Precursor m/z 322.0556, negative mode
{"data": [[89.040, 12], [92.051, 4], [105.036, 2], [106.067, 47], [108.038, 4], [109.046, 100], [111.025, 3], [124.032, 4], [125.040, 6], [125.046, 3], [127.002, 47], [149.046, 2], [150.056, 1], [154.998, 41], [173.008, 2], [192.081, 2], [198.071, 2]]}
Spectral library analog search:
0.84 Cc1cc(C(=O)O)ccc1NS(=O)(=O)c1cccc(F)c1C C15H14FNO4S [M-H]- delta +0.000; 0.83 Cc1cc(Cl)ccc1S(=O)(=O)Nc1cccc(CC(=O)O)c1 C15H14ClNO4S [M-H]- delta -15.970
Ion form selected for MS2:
[M-H]-
What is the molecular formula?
C15H14FNO4S
Elemental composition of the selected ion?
C15H13FNO4S-
Best-matching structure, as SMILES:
Cc1cc(C(=O)O)ccc1NS(=O)(=O)c1cc(F)ccc1C
MS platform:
Bruker timsTOF Pro 2
CE:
60 eV
CCS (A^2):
169.4
